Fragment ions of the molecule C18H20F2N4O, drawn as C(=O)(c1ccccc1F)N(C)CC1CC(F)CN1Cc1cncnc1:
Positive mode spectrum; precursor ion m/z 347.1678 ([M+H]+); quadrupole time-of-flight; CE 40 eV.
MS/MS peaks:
strong (>30%): 123.0245 [C7H4FO+] 93.0449 [C5H5N2+] 194.1095
medium (5-30%): 80.0495 [C5H6N+] 95.0605 [C5H7N2+] 174.1033 154.0671 [C8H9FNO+] 95.0296 [C6H4F+] 122.0717 [C6H8N3+]
weak (<5%): 66.0339 [C4H4N+] 114.0719 [C6H9FN+] 100.0564 [C5H7FN+] 68.0495 [C4H6N+]
Collision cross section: 177.1
